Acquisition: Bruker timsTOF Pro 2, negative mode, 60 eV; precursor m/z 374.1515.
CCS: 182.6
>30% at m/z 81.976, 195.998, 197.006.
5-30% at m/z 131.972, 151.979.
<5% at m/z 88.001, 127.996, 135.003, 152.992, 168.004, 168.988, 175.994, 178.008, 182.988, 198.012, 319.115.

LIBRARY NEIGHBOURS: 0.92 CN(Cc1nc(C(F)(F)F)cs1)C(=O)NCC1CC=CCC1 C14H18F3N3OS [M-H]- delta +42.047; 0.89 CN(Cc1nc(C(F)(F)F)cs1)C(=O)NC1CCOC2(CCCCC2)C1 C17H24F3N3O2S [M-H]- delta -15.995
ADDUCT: [M-H]-
CANDIDATE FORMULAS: C17H24F3N3OS (-1.2 ppm), C14H22F5N3O3 (+1.7 ppm), C13H30ClN3O5S (-1.8 ppm), C12H22ClF4N7 (+7.0 ppm), C18H17N9O (+8.5 ppm); 86 CHNOPSFCl formulas within 10 ppm
FORMULA: C17H24F3N3OS
FRAGMENTS: 195.998 C7H3FN3OS-; 151.979 C4HF3NS-; 131.972 C4F2NS-; 81.976 C3NS-
SMILES: CN(Cc1nc(C(F)(F)F)cs1)C(=O)NC1CCCC12CCCCC2
